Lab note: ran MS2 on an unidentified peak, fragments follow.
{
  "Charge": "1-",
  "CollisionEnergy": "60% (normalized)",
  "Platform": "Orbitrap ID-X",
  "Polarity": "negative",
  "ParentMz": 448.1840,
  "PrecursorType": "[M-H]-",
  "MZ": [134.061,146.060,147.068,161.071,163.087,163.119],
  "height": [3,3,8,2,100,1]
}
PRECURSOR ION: C23H25F3N3O3-
FRAGMENTS: 163.087 C9H11N2O-; 147.068 C9H9NO-; 134.061 C8H8NO-
FORMULA: C23H26F3N3O3
SMILES: O=C(NCc1cc2c([nH]c1=O)CCC2)NC(c1cccc(C(F)(F)F)c1)C1CCOCC1
